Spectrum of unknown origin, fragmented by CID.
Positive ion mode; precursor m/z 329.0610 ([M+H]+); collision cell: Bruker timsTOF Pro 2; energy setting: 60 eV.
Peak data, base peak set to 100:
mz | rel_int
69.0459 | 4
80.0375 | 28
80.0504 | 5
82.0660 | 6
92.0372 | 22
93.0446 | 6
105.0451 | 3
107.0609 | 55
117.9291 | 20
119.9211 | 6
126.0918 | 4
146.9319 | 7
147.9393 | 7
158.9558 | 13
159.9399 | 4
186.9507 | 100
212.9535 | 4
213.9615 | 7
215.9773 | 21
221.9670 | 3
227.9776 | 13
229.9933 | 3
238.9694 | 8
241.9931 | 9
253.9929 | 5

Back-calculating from [M+H]+, 329.0610 - 1.0073 yields a neutral mass of 328.0537 Da.
Elemental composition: C12H17BrN4O2, +0.7 ppm, RDBE 6.
Going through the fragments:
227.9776 C7H7BrN3O+, loss of C5H11NO
215.9773 C6H7BrN3O+, loss of C6H11NO
186.9507 C5H4BrN2O+, loss of C7H14N2O
158.9558 C4H4BrN2+, loss of C8H14N2O2
107.0609 C6H7N2+, loss of C6H11BrN2O2
92.0372 C5H4N2+, loss of C7H14BrN2O2
80.0375 C4H4N2+, loss of C8H14BrN2O2
The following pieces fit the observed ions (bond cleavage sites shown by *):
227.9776 *CN(C*)c1ncc(Br)c(OC)n1
186.9507 *c1ncc(Br)c(OC)n1
158.9558 *c1ncc(Br)c(*)n1
Solution: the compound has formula C12H17BrN4O2 and SMILES n1cc(Br)c(OC)nc1N1CC2OCCN(C)C2C1.
